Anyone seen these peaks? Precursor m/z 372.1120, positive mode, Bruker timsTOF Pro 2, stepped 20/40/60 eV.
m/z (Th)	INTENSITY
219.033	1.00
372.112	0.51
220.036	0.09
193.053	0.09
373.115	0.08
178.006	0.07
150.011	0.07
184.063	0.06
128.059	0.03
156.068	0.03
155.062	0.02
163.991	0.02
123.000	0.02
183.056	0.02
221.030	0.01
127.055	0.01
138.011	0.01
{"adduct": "[M+H]+", "candidate_formulas": "C15H19FN3O5P (+0.2 ppm), C14H21ClF3N3OS (+0.3 ppm), C19H18ClN3O3 (+2.8 ppm), C11H15FN9O3P (+7.5 ppm); 112 CHNOPSFCl formulas within 10 ppm", "formula": "C19H18ClN3O3", "fragments": "219.033 C11H8ClN2O+; 193.053 C10H10ClN2+", "smiles": "c1cc(NC(=O)c2cn(C)nc2-c2ccccc2Cl)cc(OC)c1OC"}
